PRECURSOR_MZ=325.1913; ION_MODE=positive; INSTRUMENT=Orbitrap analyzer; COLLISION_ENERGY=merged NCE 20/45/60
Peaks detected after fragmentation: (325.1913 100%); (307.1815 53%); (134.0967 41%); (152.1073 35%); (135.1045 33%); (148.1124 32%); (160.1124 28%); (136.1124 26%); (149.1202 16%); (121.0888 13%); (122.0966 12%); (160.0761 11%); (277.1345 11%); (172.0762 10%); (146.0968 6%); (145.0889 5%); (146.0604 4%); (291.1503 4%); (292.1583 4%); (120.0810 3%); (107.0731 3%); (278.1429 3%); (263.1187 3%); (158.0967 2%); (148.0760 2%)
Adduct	[M]+
Formula	C20H25N2O2+
Smiles	CC=C1C[N+]2(C)C3CC1C(CO)C2Cc1c3[nH]c2ccc(O)cc12
Name	Spegatrine
